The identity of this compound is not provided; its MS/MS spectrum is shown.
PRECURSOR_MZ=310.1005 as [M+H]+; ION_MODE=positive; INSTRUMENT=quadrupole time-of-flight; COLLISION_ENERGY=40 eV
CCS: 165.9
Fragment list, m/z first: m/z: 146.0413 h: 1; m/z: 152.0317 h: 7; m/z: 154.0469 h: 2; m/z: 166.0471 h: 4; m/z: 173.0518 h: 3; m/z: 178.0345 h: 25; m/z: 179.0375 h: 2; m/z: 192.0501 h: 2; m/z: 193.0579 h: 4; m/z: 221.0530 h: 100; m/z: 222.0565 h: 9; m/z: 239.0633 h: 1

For [M+H]+ the neutral molecule weighs 310.1005 - 1.0073 = 309.0932.
Searched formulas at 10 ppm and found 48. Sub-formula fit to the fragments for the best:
C14H13F2N3O3 +2.3 ppm, 100%
C12H10F3N7 -5.7 ppm, 98%
C8H14F2N7O2P +5.7 ppm, 100%
Peak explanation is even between C14H13F2N3O3 and C8H14F2N7O2P. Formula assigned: C14H13F2N3O3 (+2.3 ppm, RDBE 9).
Subformula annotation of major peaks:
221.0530 C11H7F2N2O+, loss of C3H7NO2
193.0579 C10H7F2N2+, loss of C4H7NO3
178.0345 C9H4F2N2+, loss of C5H10NO3
Parts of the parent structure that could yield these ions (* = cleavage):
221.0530 *C(=O)c1cc(C)n(-c2ccc(F)cc2F)n1
193.0579 *c1cc(C)n(-c2ccc(F)cc2F)n1
178.0345 *c1cc(*)n(-c2ccc(F)cc2F)n1
Pretty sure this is Cc1cc(C(=O)OC(C)C(N)=O)nn1-c1ccc(F)cc1F - formula checks out as C14H13F2N3O3.
